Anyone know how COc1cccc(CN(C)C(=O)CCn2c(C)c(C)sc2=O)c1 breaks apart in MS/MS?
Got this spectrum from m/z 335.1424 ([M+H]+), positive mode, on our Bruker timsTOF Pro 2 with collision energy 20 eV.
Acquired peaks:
mass: 121.0652 rel: 17
mass: 130.0326 rel: 4
mass: 142.0325 rel: 6
mass: 184.0432 rel: 100
mass: 186.0388 rel: 5
mass: 206.1180 rel: 8
mass: 207.0841 rel: 3
mass: 335.1422 rel: 7
Collision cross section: 177.7
